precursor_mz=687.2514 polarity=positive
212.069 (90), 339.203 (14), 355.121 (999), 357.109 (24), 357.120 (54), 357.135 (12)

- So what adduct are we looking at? [2M+Na]+
- How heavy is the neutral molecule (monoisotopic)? 332.1307
- From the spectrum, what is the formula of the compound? C16H20N4O2S
- Instrument: Bruker timsTOF Pro 2
- Collision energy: 40 eV
- Collision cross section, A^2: 258.7
